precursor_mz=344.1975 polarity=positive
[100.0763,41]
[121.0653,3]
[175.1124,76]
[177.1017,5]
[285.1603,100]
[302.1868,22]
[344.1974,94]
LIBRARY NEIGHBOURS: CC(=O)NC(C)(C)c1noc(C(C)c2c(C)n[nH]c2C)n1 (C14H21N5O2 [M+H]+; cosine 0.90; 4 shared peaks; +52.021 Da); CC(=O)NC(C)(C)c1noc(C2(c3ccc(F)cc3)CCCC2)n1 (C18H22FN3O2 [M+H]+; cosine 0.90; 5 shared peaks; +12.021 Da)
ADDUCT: [M+H]+
NEUTRAL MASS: 343.1896
CANDIDATE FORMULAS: C19H25N3O3 (+1.8 ppm), C17H27F2N3S (+2.5 ppm), C9H23F2N9O3 (+3.0 ppm), C12H30FN5OS2 (+7.7 ppm); 40 CHNOPSFCl formulas within 10 ppm
FORMULA: C19H25N3O3
PRECURSOR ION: C19H26N3O3+
FRAGMENTS: 302.1868 C17H24N3O2+, 285.1603 C17H21N2O2+, 177.1017 C10H13N2O+, 175.1124 C12H15O+, 100.0763 C5H10NO+
RDBE: 9
SMILES: COc1ccc(C2(c3nc(C(C)(C)NC(C)=O)no3)CCCC2)cc1
INSTRUMENT: Bruker timsTOF Pro 2
COLLISION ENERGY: 20 eV
CCS: 181.8
